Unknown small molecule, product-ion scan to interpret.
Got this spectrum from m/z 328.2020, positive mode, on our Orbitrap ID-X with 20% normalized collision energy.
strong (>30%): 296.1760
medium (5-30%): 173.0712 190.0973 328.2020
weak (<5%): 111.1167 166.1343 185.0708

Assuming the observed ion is [M+H]+, M is 328.2020 - 1.0073 = 327.1947 Da.
Entry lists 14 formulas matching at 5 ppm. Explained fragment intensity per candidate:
C19H25N3O2 +0.1 ppm, 100%
C10H27FN7O2P -0.2 ppm, 90%
C11H27ClFN7O -0.7 ppm, 87%
C9H23F2N9O2 +1.4 ppm, 98%
With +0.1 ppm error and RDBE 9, C19H25N3O2 fits the fragments better than the alternatives.
Can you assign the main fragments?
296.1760 C18H22N3O+, loss of methanol (CH4O)
190.0973 C10H12N3O+, loss of C9H14O
185.0708 C11H9N2O+, loss of C8H17NO
173.0712 C10H9N2O+, loss of C9H17NO
Fragment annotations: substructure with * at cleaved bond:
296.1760 *Cc1c(C(=O)N2CC(C)CC(C)C2)cnn1-c1ccccc1
185.0708 *c1cnn(-c2ccccc2)c1COC
173.0712 *OCc1c(*)cnn1-c1ccccc1
Assigned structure COCc1c(C(=O)N2CC(C)CC(C)C2)cnn1-c1ccccc1; molecular formula C19H25N3O2.
Stereo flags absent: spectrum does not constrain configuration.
